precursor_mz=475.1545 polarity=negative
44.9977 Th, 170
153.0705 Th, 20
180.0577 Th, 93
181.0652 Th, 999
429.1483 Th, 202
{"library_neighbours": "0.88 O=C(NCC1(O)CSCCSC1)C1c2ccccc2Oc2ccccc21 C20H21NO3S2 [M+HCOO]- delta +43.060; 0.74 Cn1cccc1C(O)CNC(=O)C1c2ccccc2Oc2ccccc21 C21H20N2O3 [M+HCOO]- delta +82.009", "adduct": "[M+HCOO]-", "candidate_formulas": "C22H26N2O5S (+0.1 ppm), C19H27FN2O6S (-2.5 ppm), C17H26F4N2O4S (+3.2 ppm); 100 CHNOPSFCl formulas within 5 ppm", "formula": "C22H26N2O5S", "smiles": "COC1(CNC(=O)C2c3ccccc3Oc3ccccc32)CCN(S(C)(=O)=O)CC1", "name": "N-[(1-methanesulfonyl-4-methoxypiperidin-4-yl)methyl]-9H-xanthene-9-carboxamide", "instrument": "Orbitrap ID-X", "collision_energy": "stepped or merged NCE 15/20/60"}
